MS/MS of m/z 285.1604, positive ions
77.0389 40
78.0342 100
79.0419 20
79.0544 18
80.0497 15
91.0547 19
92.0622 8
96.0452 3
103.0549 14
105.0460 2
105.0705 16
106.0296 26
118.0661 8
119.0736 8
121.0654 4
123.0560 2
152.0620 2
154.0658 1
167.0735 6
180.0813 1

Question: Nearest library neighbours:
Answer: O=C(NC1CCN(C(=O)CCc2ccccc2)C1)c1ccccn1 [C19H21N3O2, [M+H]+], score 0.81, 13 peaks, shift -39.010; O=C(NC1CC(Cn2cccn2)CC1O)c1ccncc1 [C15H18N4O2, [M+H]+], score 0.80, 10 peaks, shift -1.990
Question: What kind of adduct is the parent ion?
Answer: [M+H]+
Question: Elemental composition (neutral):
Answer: C17H20N2O2
Question: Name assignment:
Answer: N-({3-[(propan-2-yloxy)methyl]phenyl}methyl)pyridine-4-carboxamide
Question: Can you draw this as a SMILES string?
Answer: CC(C)OCc1cccc(CNC(=O)c2ccncc2)c1
Question: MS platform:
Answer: Bruker timsTOF Pro 2
Question: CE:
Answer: 60 eV
Question: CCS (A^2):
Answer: 167.5
